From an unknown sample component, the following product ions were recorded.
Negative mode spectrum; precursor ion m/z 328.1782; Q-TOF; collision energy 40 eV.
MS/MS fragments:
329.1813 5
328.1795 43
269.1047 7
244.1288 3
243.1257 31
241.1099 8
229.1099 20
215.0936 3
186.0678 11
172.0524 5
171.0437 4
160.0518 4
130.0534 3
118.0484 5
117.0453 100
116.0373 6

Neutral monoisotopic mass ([M-H]-): 328.1782 + 1.0073 = 329.1855 Da
Elemental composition C17H23N5O2 (+0.9 ppm, RDBE 9), picked from 26 formulas within 10 ppm.
What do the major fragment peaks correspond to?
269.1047 C14H13N4O2-, loss of C3H9N
243.1257 C13H15N4O-, loss of C4H7NO
241.1099 C13H13N4O-, loss of C4H9NO
229.1099 C12H13N4O-, loss of C5H9NO
186.0678 C10H8N3O-, loss of C7H14N2O
172.0524 C9H6N3O-, loss of C8H16N2O
160.0518 C8H6N3O-, loss of C9H16N2O
117.0453 C7H5N2-, loss of C10H17N3O2
116.0373 C7H4N2-, loss of C10H18N3O2
Give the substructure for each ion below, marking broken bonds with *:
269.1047 *C(=O)CN1CCN(C(=O)c2ccc3cc[nH]c3n2)CC1
243.1257 *CN1CCN(C(=O)c2ccc3cc[nH]c3n2)CC1
241.1099 *CN1CCN(C(=O)c2ccc3cc[nH]c3n2)CC1
229.1099 *N1CCN(C(=O)c2ccc3cc[nH]c3n2)CC1
In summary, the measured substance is CC(C)NC(=O)CN1CCN(C(=O)c2ccc3cc[nH]c3n2)CC1, of composition C17H23N5O2.
